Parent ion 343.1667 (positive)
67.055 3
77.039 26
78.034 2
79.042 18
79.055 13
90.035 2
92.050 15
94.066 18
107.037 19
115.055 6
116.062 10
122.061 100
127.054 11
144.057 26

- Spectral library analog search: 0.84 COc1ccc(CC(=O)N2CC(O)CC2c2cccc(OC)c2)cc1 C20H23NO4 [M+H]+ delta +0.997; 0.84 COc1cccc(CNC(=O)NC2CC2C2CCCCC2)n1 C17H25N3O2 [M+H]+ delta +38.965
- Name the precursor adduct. [M+H]+
- neutral_monoisotopic_mass: 342.1580
- Which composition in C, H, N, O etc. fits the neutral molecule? C19H22N2O4
- Can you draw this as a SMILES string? COc1cccc(C2CC(O)CN2C(=O)Cc2cccc(OC)n2)c1
- Instrument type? Bruker timsTOF Pro 2
- Which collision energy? 60 eV
